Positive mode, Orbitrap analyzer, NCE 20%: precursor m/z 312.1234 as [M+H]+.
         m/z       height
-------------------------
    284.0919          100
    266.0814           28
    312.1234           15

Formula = C18H17NO4
Groups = ester, ketone, benzene ring, pyridine
Smiles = n1(-c2ccccc2)c2c(cc(C(=O)OCC)c1=O)C(=O)CCC2
